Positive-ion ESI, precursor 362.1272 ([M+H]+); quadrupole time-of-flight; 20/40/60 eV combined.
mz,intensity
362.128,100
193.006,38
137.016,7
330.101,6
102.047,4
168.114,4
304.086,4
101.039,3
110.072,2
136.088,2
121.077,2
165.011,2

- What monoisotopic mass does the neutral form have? 361.1193
- What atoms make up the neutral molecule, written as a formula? C18H20ClN3O3
- Rings/DBs: 10
- What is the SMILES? COCCn1nc(C)c(NC(=O)c2oc3c(Cl)cccc3c2C)c1C
